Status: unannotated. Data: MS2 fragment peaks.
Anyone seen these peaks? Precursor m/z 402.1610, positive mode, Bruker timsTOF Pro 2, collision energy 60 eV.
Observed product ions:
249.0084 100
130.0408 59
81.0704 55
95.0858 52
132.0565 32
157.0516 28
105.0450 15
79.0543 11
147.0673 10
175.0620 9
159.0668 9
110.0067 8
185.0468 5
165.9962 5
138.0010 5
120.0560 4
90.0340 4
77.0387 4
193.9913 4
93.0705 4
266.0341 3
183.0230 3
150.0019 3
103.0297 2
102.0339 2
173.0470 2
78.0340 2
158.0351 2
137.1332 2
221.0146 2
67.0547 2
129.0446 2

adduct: [M+H]+
precursor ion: C19H24N5O3S+
formula: C19H23N5O3S
groups: amide, aniline nitrogen, sulfonamide, benzene ring
smiles: c1nc2n(n1)-c1ccc(C(=O)NC3CCCCC34CCCC4)cc1S(=O)(=O)N2
